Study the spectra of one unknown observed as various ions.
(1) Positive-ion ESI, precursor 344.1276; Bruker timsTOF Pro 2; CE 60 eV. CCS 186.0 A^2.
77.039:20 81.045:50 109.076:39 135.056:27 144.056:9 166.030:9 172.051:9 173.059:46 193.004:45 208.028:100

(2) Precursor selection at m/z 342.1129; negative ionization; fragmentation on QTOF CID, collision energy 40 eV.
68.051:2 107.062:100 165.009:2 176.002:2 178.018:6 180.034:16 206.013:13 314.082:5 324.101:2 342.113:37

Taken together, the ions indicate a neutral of 343.1203 from 344.1276 as [M+H]+; 343.1202 from 342.1129 as [M-H]-.
{"formula": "C17H18ClN5O", "fragments": "from the [M+H]+ precursor, 208.028 C9H7ClN3O+; 193.004 C8H4ClN3O+; 135.056 C7H7N2O+; 109.076 C6H9N2+; 77.039 C6H5+", "smiles": "c1(C2CC2)cc(C(=O)Nc2nc3cccc(Cl)c3n2C)n(CC)n1"}
